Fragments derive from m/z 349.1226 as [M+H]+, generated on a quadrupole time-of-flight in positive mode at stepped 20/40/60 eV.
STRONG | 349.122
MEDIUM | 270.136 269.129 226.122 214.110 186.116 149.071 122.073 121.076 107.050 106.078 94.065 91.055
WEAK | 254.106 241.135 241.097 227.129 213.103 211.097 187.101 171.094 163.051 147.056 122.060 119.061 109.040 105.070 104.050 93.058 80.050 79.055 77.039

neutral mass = 348.1144
formula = C17H20N2O4S
smiles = Cc1ccc(Oc2ccc(NC(=O)C(C)S(C)(=O)=O)cn2)cc1C
